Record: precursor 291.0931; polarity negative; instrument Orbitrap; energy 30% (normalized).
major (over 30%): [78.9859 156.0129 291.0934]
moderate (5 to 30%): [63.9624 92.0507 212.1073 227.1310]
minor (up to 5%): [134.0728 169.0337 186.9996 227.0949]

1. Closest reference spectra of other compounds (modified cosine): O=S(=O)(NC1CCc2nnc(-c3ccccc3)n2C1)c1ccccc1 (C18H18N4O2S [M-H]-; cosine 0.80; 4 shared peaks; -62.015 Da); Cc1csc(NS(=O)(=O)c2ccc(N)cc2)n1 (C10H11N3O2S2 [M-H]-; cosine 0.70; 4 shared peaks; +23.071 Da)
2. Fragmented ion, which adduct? [M-H]-
3. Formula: C13H16N4O2S
4. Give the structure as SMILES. CCc1cc(NCc2ccc(S(C)(=O)=O)nc2)ncn1
